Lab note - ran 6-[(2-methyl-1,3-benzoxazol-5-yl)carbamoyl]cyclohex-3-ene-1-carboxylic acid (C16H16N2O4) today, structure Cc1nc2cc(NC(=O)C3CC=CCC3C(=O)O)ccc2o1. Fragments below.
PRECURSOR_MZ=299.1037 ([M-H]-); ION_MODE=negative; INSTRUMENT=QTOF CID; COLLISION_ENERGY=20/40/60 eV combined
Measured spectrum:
255.1138 100
299.1034 88
147.0563 73
281.0930 50
151.0400 45
104.0376 20
173.0356 15
132.0329 15
107.0499 12
253.0983 11
133.0298 6
227.0816 3
Ion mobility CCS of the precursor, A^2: 174.5
